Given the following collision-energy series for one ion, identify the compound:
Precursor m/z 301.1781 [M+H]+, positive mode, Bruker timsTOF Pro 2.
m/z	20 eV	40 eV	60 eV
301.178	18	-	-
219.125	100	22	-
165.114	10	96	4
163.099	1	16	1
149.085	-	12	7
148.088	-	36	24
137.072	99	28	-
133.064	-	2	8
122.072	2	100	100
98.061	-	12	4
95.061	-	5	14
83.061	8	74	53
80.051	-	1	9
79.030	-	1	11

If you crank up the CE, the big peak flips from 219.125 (C11H15N4O+) to 122.072 (C6H8N3+).
- Which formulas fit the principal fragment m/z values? 219.125 C11H15N4O+, 165.114 C8H13N4+, 163.099 C8H11N4+, 148.088 C8H10N3+, 137.072 C7H9N2O+, 122.072 C6H8N3+, 98.061 C5H8NO+, 95.061 C5H7N2+
- Empirical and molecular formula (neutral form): C15H20N6O
- Annotation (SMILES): Cc1cnn(CCC(=O)N2CCN(c3ncccn3)CC2)c1
